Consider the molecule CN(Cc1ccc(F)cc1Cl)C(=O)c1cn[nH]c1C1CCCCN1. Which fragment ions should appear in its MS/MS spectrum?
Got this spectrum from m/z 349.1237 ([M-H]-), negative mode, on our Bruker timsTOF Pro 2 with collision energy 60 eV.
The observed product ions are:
BIG PEAKS [> 30 %]	92.0257 [C4H2N3-] / 121.0402 [C6H5N2O-] / 149.0478 [C6H5N4O-]
MID-SIZE PEAKS [5–30 %]	93.0098 [C4HN2O-] / 93.0459 [C5H5N2-] / 94.0170 / 122.0364 [C5H4N3O-] / 134.0395 / 136.0536 / 146.0358 [C7H4N3O-] / 176.0821 / 186.0334 / 186.0477 / 201.0471 / 209.0271 / 215.0502
